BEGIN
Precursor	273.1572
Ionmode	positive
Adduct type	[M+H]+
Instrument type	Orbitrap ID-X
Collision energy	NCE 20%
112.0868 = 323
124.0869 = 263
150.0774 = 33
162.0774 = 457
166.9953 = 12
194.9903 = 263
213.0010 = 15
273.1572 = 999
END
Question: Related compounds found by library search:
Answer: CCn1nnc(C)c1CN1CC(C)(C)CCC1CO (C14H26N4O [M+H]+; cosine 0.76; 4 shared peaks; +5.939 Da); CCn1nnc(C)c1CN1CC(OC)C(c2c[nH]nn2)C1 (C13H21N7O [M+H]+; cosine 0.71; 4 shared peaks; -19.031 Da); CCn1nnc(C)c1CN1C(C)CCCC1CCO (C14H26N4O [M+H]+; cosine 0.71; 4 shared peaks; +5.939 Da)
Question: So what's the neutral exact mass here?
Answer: 272.1498
Question: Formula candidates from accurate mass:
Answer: C12H16N8 (+0.5 ppm), C8H21FN4O5 (+1.2 ppm), C9H17FN8O (-3.7 ppm), C11H20F4N2O (-4.6 ppm); 5 CHNOPSFCl formulas within 5 ppm
Question: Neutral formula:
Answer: C12H16N8
Question: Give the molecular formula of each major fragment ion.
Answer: 162.0774 C7H8N5+, 150.0774 C6H8N5+, 124.0869 C6H10N3+, 112.0868 C5H10N3+
Question: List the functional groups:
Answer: pyrimidine
Question: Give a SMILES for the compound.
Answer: Cc1cc(NCCc2nnc(C)n2C)n2ncnc2n1
